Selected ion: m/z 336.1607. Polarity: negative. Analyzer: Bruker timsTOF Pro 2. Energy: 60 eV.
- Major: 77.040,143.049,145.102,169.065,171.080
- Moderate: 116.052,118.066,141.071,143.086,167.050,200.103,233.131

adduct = [M-H]-
formula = C21H23NO3
rdbe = 11
groups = carboxylic acid; amide; benzene ring
smiles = CN(Cc1ccc(C(=O)O)cc1)C(=O)Cc1ccc2c(c1)CCCC2
name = 4-{[N-methyl-2-(5,6,7,8-tetrahydronaphthalen-2-yl)acetamido]methyl}benzoic acid
